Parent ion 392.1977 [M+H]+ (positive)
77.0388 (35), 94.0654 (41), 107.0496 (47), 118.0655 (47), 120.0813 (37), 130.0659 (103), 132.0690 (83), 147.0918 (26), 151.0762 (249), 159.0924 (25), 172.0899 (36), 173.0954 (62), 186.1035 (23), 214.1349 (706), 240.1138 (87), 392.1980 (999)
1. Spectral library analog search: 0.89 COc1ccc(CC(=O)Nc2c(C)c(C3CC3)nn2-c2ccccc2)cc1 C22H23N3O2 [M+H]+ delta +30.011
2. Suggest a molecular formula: C23H25N3O3
3. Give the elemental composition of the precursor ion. C23H26N3O3+
4. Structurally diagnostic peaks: 107.0496 = hydroxybenzyl; 77.0388 = phenyl
5. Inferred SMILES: COc1ccc(CC(=O)Nc2c(C)c(C3CC3)nn2-c2ccccc2)cc1OC
6. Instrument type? Bruker timsTOF Pro 2
7. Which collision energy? stepped 20/40/60 eV
8. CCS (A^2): 195.1
